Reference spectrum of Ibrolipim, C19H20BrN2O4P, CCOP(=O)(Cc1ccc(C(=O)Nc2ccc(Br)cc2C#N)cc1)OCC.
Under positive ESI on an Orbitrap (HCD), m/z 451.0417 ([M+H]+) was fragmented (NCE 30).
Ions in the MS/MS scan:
DOMINANT (>30%) at m/z 173.036; 199.015.
INTERMEDIATE (5-30%) at m/z 227.048 [C10H12O4P+]; 394.981 [C15H13BrN2O4P+].
MINOR (<5%) at m/z 201.067 [C9H14O3P+].
